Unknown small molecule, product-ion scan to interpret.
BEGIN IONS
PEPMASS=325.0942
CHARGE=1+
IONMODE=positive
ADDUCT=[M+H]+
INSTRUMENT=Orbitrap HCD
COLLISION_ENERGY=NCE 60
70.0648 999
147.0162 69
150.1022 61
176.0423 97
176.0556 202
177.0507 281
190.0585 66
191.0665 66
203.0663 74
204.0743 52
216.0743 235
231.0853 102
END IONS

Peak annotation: 231.0853 C9H10F3N4+; 216.0743 C9H9F3N3+; 204.0743 C8H9F3N3+; 190.0585 C7H7F3N3+; 176.0423 C6H5F3N3+; 150.1022 C8H12N3+; 147.0162 C5H2F3N2+; 70.0648 C4H8N+
Precursor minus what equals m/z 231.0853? C2H6O2S
What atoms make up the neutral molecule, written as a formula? C11H15F3N4O2S
Proposed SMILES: CN(C1CCN(c2cc(C(F)(F)F)ncn2)C1)S(C)(=O)=O
